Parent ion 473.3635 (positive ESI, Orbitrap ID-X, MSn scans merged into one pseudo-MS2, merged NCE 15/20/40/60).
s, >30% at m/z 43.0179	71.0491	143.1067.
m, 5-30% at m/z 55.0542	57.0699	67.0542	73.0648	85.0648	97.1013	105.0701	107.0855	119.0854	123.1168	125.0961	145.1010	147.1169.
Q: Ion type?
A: [M+H-H2O]+
Q: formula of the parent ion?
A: C30H49O4+
Q: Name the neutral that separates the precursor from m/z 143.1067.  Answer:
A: C22H34O2
Q: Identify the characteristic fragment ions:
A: 57.0699 = butyl cation
Q: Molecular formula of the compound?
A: C30H50O5
Q: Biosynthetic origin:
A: Terpenoids / Triterpenoids / Cycloartane triterpenoids
Q: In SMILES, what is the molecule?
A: CC(C)(O)C1CCC(C)(C2C(O)CC3(C)C4CC(O)C5C(C)(C)C(O)CCC56CC46CCC23C)O1
Q: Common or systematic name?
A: Cycloastragenol
